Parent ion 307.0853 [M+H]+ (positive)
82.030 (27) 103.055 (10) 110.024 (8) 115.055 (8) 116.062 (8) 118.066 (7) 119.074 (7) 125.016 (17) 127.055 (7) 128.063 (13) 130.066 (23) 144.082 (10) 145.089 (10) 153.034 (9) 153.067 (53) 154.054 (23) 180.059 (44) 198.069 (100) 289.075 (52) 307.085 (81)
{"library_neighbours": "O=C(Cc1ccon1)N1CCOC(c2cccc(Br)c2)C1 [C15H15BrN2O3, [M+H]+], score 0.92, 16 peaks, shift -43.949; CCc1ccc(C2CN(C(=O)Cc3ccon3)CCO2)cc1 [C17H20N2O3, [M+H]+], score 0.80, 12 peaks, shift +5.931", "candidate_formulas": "C16H10F4N2 (0.0 ppm), C10H12F2N4O5 (+1.5 ppm), C15H15ClN2O3 (+3.0 ppm); 66 CHNOPSFCl formulas within 10 ppm", "formula": "C15H15ClN2O3", "groups": "amide; benzene ring; morpholine; aryl chloride", "smiles": "O=C(Cc1ccon1)N1CCOC(c2cccc(Cl)c2)C1", "instrument": "Bruker timsTOF Pro 2", "collision_energy": "stepped 20/40/60 eV", "ccs": "170.7"}
